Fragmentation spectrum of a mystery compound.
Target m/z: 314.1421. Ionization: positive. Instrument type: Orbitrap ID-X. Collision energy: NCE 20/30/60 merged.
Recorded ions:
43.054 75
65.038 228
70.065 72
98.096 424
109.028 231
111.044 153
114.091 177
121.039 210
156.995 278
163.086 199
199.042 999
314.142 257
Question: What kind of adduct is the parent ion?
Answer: [M+H]+
Question: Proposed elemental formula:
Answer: C15H23NO4S
Question: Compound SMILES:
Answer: C1C(C)OC(C)CN1S(=O)(=O)c1ccc(OCCC)cc1
